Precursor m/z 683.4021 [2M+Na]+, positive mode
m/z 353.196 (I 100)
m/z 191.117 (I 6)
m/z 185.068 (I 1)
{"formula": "C18H26N4O2", "fragments": "353.196 C18H26N4NaO2+, 191.117 C11H15N2O+", "groups": "amide, urea, pyridine", "smiles": "Cc1ccc(CCNC(=O)N2CCCN(C(=O)C3CC3)CC2)cn1", "instrument": "Bruker timsTOF Pro 2", "collision_energy": "60 eV", "ccs": "252.9"}
